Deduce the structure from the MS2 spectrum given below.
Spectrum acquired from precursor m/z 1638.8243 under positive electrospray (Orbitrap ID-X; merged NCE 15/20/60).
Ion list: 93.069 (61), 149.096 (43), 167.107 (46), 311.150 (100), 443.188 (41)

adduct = [M+NH4]+
formula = C78H124O35
class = Lipids and lipid-like molecules > Prenol lipids > Terpene glycosides
smiles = C=CC(C)(O)CCC=C(C)C(=O)OC1C(O)C(CO)OC(OC(=O)C23CCC(C)(C)CC2C2=CCC4C5(C)CCC(OC6OC(COC7OCC(O)C(O)C7OC7OCC(O)C(O)C7O)C(O)C(O)C6O)C(C)(C)C5CCC4(C)C2(C)CC3)C1OC1OC(C)C(OC2OCC(O)C(OC3OCC(O)C(O)C3O)C2O)C(O)C1O
reported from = Gleditsia sinensis
